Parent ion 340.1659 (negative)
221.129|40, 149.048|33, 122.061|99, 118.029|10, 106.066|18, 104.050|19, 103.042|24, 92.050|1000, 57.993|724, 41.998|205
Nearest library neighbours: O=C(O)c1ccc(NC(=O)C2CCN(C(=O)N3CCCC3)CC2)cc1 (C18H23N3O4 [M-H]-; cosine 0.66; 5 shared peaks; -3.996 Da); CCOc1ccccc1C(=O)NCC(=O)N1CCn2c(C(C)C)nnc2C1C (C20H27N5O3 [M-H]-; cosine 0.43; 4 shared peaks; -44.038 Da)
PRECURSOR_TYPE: [M-H]-
Top-ranked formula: C19H23N3O3
Major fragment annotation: 92.050 C6H6N-, 57.993 CNO2-, 41.998 CNO-
Unsaturation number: 10
Chemical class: N-phenylureas
Can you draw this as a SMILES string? CCCCN(Cc1ccc(C(=O)NO)cc1)C(=O)Nc1ccccc1
Which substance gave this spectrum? Nexturastat A
Instrument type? Orbitrap ID-X
Which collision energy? 60% (normalized)
